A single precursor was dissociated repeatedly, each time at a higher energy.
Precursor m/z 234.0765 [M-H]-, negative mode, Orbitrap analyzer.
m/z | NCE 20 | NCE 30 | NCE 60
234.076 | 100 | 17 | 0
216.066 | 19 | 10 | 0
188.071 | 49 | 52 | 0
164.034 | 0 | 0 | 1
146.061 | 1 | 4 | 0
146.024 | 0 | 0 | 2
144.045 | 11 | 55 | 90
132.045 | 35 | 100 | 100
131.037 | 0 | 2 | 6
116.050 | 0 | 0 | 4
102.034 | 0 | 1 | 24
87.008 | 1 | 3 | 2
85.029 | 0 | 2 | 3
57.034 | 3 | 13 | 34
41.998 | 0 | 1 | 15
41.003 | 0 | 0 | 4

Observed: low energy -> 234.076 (C12H12NO4-) base peak; high energy -> 132.045 (C8H6NO-) base peak.
Exercise: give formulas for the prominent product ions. 216.066 C12H10NO3-; 188.071 C11H10NO2-; 144.045 C9H6NO-; 132.045 C8H6NO-; 102.034 C7H4N-; 57.034 C3H5O-; 41.998 CNO-
Formula: C12H13NO4
Top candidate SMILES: CC(O)(CN1Cc2ccccc2C1=O)C(=O)O
